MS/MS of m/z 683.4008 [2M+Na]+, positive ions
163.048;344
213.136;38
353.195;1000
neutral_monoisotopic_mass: 330.2056. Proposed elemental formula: C18H26N4O2. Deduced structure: CCC1CN(C)c2ccccc2CN1C(=O)NC1CCN(C)C1=O. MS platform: Bruker timsTOF Pro 2. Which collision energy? 20/40/60 eV combined. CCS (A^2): 254.0.
